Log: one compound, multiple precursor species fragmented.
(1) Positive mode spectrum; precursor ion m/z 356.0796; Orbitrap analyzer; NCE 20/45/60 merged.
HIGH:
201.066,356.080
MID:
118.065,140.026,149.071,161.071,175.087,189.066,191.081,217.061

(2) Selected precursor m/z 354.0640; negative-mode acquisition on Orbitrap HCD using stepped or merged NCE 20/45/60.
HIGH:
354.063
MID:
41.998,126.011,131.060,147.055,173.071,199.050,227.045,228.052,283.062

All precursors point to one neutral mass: 355.0723 from 356.0796 as [M+H]+; 355.0713 from 354.0640 as [M-H]-.
FORMULA: C18H14ClN3O3
FRAGMENTS: from the [M-H]- precursor, 283.062 C16H12ClN2O-; 199.050 C11H7N2O2-; 147.055 C8H7N2O-; 126.011 C6H5ClN-; 41.998 CNO-
NAME: 4-(3-chlorophenyl)-8,10-dimethyl-3,4-dihydro-1H-pyrido[3',2':4,5]furo[3,2-e][1,4]diazepine-2,5-dione
SMILES: Cc1cc(C)c2c3c(oc2n1)C(=O)N(c1cccc(Cl)c1)CC(=O)N3
